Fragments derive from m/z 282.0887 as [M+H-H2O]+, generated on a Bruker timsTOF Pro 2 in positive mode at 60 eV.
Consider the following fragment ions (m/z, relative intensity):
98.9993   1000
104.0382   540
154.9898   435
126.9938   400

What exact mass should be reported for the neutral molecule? 299.0924
Give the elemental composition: C14H18ClNO4
Loss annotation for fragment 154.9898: C7H13NO
Enter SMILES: CCOC1CC(O)(CNC(=O)c2ccc(Cl)c(O)c2)C1
